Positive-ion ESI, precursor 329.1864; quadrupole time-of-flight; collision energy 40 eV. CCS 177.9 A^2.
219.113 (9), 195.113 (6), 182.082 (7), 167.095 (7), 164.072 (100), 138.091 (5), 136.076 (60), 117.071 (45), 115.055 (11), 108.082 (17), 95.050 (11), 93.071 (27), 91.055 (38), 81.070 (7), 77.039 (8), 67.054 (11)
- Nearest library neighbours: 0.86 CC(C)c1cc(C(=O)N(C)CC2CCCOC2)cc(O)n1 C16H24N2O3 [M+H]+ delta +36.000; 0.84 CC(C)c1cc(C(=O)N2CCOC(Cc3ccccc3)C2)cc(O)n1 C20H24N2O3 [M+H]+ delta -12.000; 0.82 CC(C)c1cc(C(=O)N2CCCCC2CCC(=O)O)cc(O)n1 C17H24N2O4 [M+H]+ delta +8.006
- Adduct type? [M+H]+
- Molecule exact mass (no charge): 328.1787
- Empirical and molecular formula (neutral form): C19H24N2O3
- Neutral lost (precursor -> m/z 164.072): C10H15NO
- What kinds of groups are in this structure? amide, alcohol, benzene ring, pyridine
- Inferred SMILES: CC(C)c1cc(C(=O)N(C)CC(O)Cc2ccccc2)cc(O)n1
